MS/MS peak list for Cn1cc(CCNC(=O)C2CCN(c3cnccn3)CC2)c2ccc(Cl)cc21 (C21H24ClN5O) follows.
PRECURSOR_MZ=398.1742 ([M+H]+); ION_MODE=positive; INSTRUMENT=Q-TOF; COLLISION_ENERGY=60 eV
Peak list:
157.089   100.0 <C11H11N+>
108.056   87.5 <C5H6N3+>
192.058   52.2 <C11H11ClN+>
134.072   42.3 <C7H8N3+>
162.103   25.1 <C9H12N3+>
156.082   15.6 <C11H10N+>
177.035   13.1
172.088   11.3
79.030   8.8
81.046   7.0 <C4H5N2+>
160.087   6.6 <C9H10N3+>
190.099   6.2
107.061   5.4 <C6H7N2+>
145.076   5.0 <C9H9N2+>
115.056   5.0 <C9H7+>
120.057   4.4
82.066   4.4 <C5H8N+>
146.073   3.9
147.080   3.8
122.072   3.2 <C6H8N3+>
Ion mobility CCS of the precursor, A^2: 182.4
